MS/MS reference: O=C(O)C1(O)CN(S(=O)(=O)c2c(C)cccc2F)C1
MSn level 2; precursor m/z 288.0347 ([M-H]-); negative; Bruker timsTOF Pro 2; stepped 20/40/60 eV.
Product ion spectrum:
strong (>30%): 89.040 109.046 [C7H6F-] 173.008 [C7H6FO2S-]
medium (5-30%): 114.020 [C4H4NO3-] 120.045 168.013 [C7H6NO2S-] 188.019 [C7H7FNO2S-] 202.034 [C8H9FNO2S-] 288.035 [C11H11FNO5S-]
weak (<5%): 77.965 [NO2S-] 260.040 [C10H11FNO4S-]
Collision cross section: 156.4
